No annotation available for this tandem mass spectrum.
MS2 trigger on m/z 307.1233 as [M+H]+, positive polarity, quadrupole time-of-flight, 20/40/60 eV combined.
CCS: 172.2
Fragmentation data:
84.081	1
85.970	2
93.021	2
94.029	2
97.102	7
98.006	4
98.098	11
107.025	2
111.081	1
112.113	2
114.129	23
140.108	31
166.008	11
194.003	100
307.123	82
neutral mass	306.1150
precursor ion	C14H19N4O2S+
fragments	194.003 C7H4N3O2S+; 166.008 C6H4N3OS+; 140.108 C8H14NO+; 114.129 C7H16N+; 98.098 C6H12N+; 97.102 C7H13+
formula	C14H18N4O2S
rdbe	8
groups	urea; piperidine; furan
smiles	CC1CCN(C(=O)Nc2nnc(-c3ccco3)s2)CC1C
